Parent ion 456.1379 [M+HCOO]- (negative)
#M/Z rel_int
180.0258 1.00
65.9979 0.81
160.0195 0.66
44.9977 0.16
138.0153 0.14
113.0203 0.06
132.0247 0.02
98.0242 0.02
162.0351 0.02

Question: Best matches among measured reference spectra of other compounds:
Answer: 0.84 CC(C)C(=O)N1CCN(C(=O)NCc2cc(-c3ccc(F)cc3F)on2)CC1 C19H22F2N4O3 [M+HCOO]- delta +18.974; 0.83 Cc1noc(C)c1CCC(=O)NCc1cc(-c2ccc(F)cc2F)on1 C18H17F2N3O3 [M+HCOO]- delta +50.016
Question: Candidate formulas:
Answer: C22H19F2N3O3 (+0.6 ppm), C20H21F4N3S (+1.1 ppm), C27H22ClNO (+1.7 ppm), C18H23F5NO2P (+2.5 ppm), C17H19F6N3O2 (+3.8 ppm); 82 CHNOPSFCl formulas within 5 ppm
Question: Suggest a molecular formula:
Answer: C22H19F2N3O3
Question: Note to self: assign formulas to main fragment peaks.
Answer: 65.9979 C3NO-
Question: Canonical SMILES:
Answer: Cc1ccc(N2CC(C(=O)NCc3cc(-c4ccc(F)cc4F)on3)CC2=O)cc1
Question: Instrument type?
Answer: Orbitrap ID-X
Question: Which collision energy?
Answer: NCE 60%
